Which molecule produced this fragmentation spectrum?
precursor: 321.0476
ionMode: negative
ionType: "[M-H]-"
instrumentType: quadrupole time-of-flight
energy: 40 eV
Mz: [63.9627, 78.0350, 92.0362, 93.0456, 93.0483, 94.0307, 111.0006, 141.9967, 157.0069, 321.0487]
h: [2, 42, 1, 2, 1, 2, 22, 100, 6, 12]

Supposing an [M-H]- ion, M works out to 321.0476 + 1.0073 = 322.0549 Da.
Formula: C15H15ClN2O2S, +1.9 ppm, RDBE 9 (one of 96 candidates at 10 ppm).
Diagnostic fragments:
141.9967 C5H4NO2S-, loss of C10H10ClN
111.0006 C6H4Cl-, loss of C9H10N2O2S
78.0350 C5H4N-, loss of C10H10ClNO2S
Confirmed: c1cc(C(NS(=O)(=O)c2cccnc2)C2CC2)ccc1Cl (C15H15ClN2O2S).
